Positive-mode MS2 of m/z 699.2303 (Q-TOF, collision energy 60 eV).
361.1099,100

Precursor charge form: [2M+Na]+
Which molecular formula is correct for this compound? C18H18N4OS
Major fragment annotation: 361.1099 C18H18N4NaOS+
